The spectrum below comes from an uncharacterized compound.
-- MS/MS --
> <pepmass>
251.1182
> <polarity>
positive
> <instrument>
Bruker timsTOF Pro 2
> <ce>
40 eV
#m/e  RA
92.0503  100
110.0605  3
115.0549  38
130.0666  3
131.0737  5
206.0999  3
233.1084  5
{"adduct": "[M+H-NH3]+", "precursor_ion": "C16H15N2O+", "fragments": "131.0737 C9H9N+, 115.0549 C9H7+, 92.0503 C6H6N+", "formula": "C16H17N3O", "smiles": "c1cccc2c1C(N)C(NC(=O)c1cccc(C)n1)C2"}
